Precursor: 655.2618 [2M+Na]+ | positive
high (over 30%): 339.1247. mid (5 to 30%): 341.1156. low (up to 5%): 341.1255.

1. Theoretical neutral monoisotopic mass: 316.1358
2. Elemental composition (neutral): C16H20N4OS
3. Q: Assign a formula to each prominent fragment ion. 339.1247 C16H20N4NaOS+
4. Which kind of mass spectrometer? Bruker timsTOF Pro 2
5. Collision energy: stepped 20/40/60 eV
6. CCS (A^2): 246.0
